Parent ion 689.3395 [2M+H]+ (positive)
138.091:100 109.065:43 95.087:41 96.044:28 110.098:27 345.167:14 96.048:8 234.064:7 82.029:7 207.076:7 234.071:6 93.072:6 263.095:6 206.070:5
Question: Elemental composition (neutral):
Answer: C18H21FN4O2
Question: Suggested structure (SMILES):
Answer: CC(NC(=O)N1CC2C(C1)C2(C)C)c1nc(-c2cccc(F)c2)no1
Question: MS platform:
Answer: Bruker timsTOF Pro 2
Question: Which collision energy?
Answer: 60 eV
Question: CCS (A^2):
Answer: 255.7
